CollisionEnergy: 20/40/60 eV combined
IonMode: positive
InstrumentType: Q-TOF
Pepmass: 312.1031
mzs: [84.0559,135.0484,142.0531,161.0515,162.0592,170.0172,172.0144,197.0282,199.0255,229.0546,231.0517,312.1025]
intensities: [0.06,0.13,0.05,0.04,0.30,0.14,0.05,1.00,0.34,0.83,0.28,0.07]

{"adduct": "[M+H]+", "formula": "C13H15ClFN5O", "smiles": "c1nc(N2CC(OC)CC2c2nncn2C)c(F)cc1Cl", "name": "5-chloro-3-fluoro-2-[(2S,4R)-4-methoxy-2-(4-methyl-4H-1,2,4-triazol-3-yl)pyrrolidin-1-yl]pyridine"}
